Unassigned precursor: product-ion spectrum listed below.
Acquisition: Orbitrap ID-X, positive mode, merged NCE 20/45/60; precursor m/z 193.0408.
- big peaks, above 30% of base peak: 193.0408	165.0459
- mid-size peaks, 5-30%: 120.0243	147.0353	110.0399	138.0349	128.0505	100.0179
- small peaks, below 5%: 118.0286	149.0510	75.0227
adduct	[M+H]+
neutral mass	192.0335
precursor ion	C9H6FN2O2+
neutral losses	CO (carbon monoxide) to 165.0459; CH2O2 (formic acid (or H2O + CO)) to 147.0353
formula	C9H5FN2O2
rdbe	8
groups	carboxylic acid, pyridine, aryl fluoride
smiles	O=C(O)c1ccnc2cc(F)cnc12
